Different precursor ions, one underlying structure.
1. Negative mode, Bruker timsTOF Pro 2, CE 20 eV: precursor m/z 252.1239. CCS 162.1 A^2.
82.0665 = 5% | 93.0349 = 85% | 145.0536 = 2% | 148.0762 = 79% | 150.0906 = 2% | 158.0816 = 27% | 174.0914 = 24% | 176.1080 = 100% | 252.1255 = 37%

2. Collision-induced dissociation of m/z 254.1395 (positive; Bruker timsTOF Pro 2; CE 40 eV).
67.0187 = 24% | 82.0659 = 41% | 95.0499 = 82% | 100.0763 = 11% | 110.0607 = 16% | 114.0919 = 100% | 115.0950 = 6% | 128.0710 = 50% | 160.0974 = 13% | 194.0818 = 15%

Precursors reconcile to 253.1312 from 252.1239 as [M-H]-, 253.1322 from 254.1395 as [M+H]+.
{"formula": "C13H19NO4", "fragments": "from the [M+H]+ precursor, 128.0710 C6H10NO2+, 114.0919 C6H12NO+, 95.0499 C6H7O+, 82.0659 C5H8N+, 67.0187 C4H3O+", "smiles": "O=C(C=C1CCC1)N1CCCC1(COC)C(=O)O"}
